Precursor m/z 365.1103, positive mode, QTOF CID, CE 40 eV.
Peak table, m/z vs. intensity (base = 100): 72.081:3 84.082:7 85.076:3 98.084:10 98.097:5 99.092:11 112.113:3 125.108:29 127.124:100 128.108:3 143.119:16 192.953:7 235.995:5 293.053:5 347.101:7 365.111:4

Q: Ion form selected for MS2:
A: [M+H]+
Q: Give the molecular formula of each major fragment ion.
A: 143.119 C7H15N2O+, 127.124 C7H15N2+, 125.108 C7H13N2+, 99.092 C5H11N2+, 98.084 C5H10N2+
Q: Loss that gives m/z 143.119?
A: C8H8ClFO2S
Q: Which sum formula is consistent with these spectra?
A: C15H22ClFN2O3S
Q: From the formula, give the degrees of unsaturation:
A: 5
Q: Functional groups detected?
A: alcohol, tertiary amine, sulfonamide, benzene ring, piperazine, aryl fluoride, aryl chloride
Q: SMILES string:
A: CCC1CN(S(=O)(=O)c2cc(F)ccc2Cl)CCN1CC(C)O
Q: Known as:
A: 1-[4-(2-chloro-5-fluorobenzenesulfonyl)-2-ethylpiperazin-1-yl]propan-2-ol
